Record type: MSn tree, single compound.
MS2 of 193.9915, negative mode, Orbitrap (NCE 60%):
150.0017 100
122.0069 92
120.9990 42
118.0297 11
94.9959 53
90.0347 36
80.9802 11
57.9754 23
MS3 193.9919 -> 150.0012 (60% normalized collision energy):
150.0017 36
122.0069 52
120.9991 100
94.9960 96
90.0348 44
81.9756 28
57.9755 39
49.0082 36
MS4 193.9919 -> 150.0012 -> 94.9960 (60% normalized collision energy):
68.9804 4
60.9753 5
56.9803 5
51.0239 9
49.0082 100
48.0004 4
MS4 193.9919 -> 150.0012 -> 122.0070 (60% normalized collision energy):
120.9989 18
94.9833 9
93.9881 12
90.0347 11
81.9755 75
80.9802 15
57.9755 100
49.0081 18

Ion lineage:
C8H4NO3S- -(CO2)-> C7H4NOS- -(C2HNO)-> C5H3S-
C8H4NO3S- -(CO2)-> C7H4NOS- -(CO)-> C6H4NS-
Q: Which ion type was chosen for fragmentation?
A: [M-H]-
Q: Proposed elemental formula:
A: C8H5NO3S
Q: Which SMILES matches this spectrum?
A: O=C(O)c1cc2ccsc2c(=O)[nH]1
